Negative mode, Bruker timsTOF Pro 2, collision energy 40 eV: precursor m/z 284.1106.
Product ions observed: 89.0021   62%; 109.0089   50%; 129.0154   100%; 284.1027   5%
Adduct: [M-H]-
Formula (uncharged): C14H17F2NO3
Exercise: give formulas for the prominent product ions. 129.0154 C6H3F2O-, 89.0021 C6HO-
Double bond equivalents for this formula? 6
Best-matching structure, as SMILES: O=C(NCCC1CCCCO1)c1c(F)ccc(O)c1F
